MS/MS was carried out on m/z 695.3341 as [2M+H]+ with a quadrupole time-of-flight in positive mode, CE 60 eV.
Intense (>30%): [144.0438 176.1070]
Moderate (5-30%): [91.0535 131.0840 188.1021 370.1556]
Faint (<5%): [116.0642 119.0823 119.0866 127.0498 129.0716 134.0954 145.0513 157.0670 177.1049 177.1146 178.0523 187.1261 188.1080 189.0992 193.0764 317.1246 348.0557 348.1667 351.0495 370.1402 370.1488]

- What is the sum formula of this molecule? C21H21N3O2
- Which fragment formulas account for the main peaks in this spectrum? 188.1080 C12H14NO+; 176.1070 C11H14NO+; 144.0438 C9H6NO+; 131.0840 C10H11+; 91.0535 C7H7+
- In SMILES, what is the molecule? Cc1ccc(C(=O)NCC2CC(=O)N(C)C2c2ccccc2)cc1C#N
